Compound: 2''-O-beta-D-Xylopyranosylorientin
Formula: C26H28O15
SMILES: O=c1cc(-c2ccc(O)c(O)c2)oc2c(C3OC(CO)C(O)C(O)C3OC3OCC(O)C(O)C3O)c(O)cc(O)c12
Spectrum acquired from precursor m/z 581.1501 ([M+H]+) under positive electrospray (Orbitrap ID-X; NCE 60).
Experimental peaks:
tall: m/z 329.0657 [C17H13O7+] / 300.0634 [C16H12O6+] / 299.0555 [C16H11O6+] / 153.0184 [C7H5O4+] / 147.0442 [C9H7O2+]
medium: m/z 353.0659 [C19H13O7+] / 339.0866 / 325.0709 [C18H13O6+] / 313.0710 [C17H13O6+] / 311.0556 [C17H11O6+] / 171.0292 [C7H7O5+] / 137.0235 [C7H5O3+] / 119.0493
short: m/z 341.0657 [C18H13O7+] / 324.0630 [C18H12O6+] / 287.0556 [C15H11O6+] / 272.0684 [C15H12O5+] / 259.0605 [C14H11O5+] / 217.0499 / 91.0543 [C7H7+]
